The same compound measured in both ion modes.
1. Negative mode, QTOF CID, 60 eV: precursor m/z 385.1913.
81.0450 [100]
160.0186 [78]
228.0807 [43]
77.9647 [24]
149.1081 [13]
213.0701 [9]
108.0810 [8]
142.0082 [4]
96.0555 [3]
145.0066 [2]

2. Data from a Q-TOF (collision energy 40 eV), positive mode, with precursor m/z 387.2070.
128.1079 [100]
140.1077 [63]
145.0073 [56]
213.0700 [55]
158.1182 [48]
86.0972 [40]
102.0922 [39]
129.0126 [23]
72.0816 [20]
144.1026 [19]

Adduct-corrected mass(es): 386.1986 from 385.1913 as [M-H]-, 386.1997 from 387.2070 as [M+H]+.
- What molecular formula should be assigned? C17H30N4O4S
- Assign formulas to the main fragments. from the [M-H]- precursor, 228.0807 C9H14N3O2S-, 160.0186 C4H6N3O2S-, 149.1081 C9H13N2-, 81.0450 C4H5N2-, 77.9647 NO2S-
- Canonical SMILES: Cc1cc(S(=O)(=O)NCC2(CO)COCC(C)N2C)n(C2CCCC2)n1
